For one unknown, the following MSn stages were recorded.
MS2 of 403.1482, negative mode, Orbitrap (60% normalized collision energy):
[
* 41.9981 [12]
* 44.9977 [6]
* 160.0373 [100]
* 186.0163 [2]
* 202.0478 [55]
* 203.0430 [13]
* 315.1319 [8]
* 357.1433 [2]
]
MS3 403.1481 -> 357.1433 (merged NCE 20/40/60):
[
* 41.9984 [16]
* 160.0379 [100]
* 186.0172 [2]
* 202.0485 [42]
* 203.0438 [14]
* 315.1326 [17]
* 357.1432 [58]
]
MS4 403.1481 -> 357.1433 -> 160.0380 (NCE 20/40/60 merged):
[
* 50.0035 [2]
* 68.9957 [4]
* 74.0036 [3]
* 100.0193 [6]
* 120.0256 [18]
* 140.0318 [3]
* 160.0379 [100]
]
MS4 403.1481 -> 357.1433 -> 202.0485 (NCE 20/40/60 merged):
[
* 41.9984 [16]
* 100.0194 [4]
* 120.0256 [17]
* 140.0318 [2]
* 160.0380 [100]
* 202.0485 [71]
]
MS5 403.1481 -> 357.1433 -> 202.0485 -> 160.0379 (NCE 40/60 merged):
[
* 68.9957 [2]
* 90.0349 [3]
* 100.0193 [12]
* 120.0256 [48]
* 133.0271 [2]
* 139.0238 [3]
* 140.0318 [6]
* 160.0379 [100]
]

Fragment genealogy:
C18H22F3N2O5- -(CH2O2)-> C17H20F3N2O3- -(C10H15NO3)-> C7H5F3N-
C18H22F3N2O5- -(CH2O2)-> C17H20F3N2O3- -(C8H13NO2)-> C9H7F3NO- -(C2H2O)-> C7H5F3N-
Note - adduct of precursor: [M+HCOO]-
Candidate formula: C17H21F3N2O3
In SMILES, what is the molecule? CC(=O)Nc1cc(C(=O)NC2CCC(CO)CC2)cc(C(F)(F)F)c1
